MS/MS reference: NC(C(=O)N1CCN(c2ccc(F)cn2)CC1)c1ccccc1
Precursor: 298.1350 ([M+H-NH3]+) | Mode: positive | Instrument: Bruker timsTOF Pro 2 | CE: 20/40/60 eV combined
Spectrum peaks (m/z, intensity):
298.136: 100
180.094: 45
179.085: 7
166.081: 28
165.083: 56
160.077: 6
150.059: 6
149.053: 5
139.068: 50
137.051: 11
125.051: 6
123.036: 6
113.051: 10
105.070: 17
96.025: 50
91.055: 24
